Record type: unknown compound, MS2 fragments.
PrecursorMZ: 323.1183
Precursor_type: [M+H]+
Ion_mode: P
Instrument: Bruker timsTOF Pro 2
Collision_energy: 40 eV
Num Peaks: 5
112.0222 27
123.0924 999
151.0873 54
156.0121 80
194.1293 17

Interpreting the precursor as [M+H]+ gives M = 323.1183 - 1.0073, i.e. 322.1110 Da.
Taking C14H18N4O3S from the 59 candidates at 10 ppm (+3.3 ppm error, RDBE 8).
Product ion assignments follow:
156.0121 C6H6NO2S+, loss of C8H13N3O
151.0873 C8H11N2O+, loss of C6H8N2O2S
123.0924 C7H11N2+, loss of C7H8N2O3S
Structural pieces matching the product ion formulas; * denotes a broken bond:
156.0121 *C(C)c1ncc(C(=O)O)s1
151.0873 *C(=O)Cc1c(C)nn(C)c1C
123.0924 *Cc1c(C)nn(C)c1C
Candidate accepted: c1nc(C(C)NC(=O)Cc2c(C)nn(C)c2C)sc1C(=O)O, C14H18N4O3S.
